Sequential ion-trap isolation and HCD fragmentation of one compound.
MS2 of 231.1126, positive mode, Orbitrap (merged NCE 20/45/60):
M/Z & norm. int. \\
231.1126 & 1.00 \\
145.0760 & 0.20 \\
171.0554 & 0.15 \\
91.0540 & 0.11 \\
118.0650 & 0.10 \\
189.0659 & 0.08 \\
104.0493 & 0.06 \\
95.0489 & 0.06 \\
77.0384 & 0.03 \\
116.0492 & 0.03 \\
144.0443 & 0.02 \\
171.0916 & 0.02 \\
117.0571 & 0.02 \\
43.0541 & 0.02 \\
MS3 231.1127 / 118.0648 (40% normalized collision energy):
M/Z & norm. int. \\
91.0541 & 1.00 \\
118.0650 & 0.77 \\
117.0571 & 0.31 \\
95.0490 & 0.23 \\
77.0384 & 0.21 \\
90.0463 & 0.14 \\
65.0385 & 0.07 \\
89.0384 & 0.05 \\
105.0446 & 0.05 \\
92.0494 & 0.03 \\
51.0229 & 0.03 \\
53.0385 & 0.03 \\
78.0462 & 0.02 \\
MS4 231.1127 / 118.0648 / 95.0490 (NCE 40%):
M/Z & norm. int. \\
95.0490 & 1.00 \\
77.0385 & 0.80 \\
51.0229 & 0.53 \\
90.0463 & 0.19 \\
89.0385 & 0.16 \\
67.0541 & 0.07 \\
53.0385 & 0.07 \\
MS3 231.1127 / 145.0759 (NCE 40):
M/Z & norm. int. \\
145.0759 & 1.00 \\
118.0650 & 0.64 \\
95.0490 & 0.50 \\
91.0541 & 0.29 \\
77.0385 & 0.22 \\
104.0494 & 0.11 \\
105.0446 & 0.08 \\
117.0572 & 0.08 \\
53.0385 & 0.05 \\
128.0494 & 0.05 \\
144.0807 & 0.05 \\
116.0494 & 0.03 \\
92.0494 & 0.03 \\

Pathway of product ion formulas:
C13H15N2O2+, minus C4H6O2 gives C9H9N2+
Q: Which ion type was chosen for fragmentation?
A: [M+H]+
Q: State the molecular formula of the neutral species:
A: C13H14N2O2
Q: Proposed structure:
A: CC(C)c1c(C(=O)O)cnn1-c1ccccc1
